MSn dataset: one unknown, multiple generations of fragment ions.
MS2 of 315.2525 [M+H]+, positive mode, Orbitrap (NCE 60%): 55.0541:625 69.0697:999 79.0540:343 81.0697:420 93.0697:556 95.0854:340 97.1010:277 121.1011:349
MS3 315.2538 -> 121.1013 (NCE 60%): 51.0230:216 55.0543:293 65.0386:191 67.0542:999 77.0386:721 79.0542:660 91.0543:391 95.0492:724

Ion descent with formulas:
C18H35O4+ -(C9H22O4)-> C9H13+
Question: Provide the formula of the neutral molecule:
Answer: C18H34O4
Question: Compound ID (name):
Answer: Dibutyl sebacate
Question: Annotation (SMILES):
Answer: CCCCOC(=O)CCCCCCCCC(=O)OCCCC
